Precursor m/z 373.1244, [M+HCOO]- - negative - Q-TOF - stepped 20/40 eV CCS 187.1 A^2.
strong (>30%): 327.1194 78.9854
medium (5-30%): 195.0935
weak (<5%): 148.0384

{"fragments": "327.1194 C15H20FN2O3S-; 195.0935 C10H12FN2O-; 78.9854 CH3O2S-", "formula": "C15H21FN2O3S", "groups": "urea, benzene ring, pyrrolidine, aryl fluoride", "smiles": "CS(=O)(=O)C1CCN(C(=O)NCCCc2cccc(F)c2)C1"}
